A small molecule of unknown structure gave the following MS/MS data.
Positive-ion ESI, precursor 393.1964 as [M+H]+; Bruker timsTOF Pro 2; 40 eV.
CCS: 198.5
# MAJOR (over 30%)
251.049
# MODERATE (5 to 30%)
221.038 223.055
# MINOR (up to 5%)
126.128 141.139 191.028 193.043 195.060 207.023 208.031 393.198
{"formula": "C19H28N4O3S", "smiles": "COCc1nc(OC)c2c(C)c(C(=O)NCCC3CCN(C)CC3)sc2n1"}
